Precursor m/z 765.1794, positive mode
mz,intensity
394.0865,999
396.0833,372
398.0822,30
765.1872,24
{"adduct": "[2M+Na]+", "formula": "C17H22ClNO4S", "precursor_ion": "C34H44Cl2N2NaO8S2+", "instrument": "Bruker timsTOF Pro 2", "collision_energy": "20 eV", "ccs": "272.8"}
